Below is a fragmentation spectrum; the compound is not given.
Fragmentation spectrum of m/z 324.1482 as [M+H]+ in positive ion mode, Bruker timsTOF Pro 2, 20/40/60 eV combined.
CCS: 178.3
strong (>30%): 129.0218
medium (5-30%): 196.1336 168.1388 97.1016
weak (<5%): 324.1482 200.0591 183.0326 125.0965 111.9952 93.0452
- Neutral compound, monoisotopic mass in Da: 323.1401
- Report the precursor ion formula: C16H23ClN3O2+
- Fragment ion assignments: 196.1336 C11H18NO2+; 168.1388 C10H18NO+; 129.0218 C5H6ClN2+
- Assign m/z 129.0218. C5H6ClN2+
- Proposed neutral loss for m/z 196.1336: C5H5ClN2
- MolecularFormula: C16H22ClN3O2
- DBE: 7
- Detected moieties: amide; pyridine; aryl chloride
- So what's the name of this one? N-(3-chloropyridin-2-yl)-2-(2-cyclohexylacetamido)propanamide
- Inferred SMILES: CC(NC(=O)CC1CCCCC1)C(=O)Nc1ncccc1Cl
